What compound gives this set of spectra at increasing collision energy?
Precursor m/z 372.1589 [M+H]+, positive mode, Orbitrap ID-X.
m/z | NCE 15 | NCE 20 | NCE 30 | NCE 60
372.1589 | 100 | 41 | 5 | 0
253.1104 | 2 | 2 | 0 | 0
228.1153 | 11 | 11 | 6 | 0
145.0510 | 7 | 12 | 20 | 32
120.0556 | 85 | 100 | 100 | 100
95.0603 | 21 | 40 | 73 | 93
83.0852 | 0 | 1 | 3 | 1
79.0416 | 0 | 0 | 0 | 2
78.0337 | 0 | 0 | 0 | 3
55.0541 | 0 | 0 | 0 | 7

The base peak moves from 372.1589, C19H23ClN5O+, at the lowest energy to 120.0556, C6H6N3+, at the highest.
- Key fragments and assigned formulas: 145.0510 C7H5N4+, 120.0556 C6H6N3+, 95.0603 C5H7N2+
- Formula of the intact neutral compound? C19H22ClN5O
- Assigned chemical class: Benzenoids / Phenol ethers
- Canonical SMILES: N#CNC(=NCCCCCCOc1ccc(Cl)cc1)Nc1ccncc1
- What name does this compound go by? 1-[6-(4-chlorophenoxy)hexyl]-2-cyano-3-pyridin-4-ylguanidine
